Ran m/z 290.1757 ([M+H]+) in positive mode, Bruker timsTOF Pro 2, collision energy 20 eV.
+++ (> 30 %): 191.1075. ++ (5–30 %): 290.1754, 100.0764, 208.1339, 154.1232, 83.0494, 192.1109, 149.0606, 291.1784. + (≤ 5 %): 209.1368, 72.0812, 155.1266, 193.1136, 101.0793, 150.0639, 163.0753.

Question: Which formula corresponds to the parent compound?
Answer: C17H23NO3
Question: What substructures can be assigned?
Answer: amide; benzene ring
Question: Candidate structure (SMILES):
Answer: C1COc2ccc(C(C)(C)CNC(=O)C3CC3C)cc2O1
